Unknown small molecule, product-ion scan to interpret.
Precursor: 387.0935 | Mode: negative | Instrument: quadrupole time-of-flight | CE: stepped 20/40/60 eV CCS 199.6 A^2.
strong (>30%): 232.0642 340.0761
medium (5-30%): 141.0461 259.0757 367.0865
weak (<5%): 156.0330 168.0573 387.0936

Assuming [M-H]-, subtracting the adduct gives 387.0935 + 1.0073 = 388.1008 Da for the neutral.
Taking C18H17FN4O3S from the 169 candidates at 10 ppm (+0.6 ppm error, RDBE 12).
Identify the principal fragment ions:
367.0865 C18H15N4O3S-, loss of hydrogen fluoride (FH)
340.0761 C17H14N3O3S-, loss of CH2FN
168.0573 C10H6N3-, loss of C8H10FNO3S
141.0461 C9H5N2-, loss of C9H11FN2O3S
Fragmentation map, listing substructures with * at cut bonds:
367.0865 *c1ccc(S(=O)(=O)N(C)C)cc1NC(=O)c1cnn(-c2ccccc2)c1
141.0461 *c1cnn(-c2ccccc2)c1
Everything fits S(=O)(=O)(c1ccc(F)c(NC(=O)c2cnn(-c3ccccc3)c2)c1)N(C)C, a C18H17FN4O3S molecule.
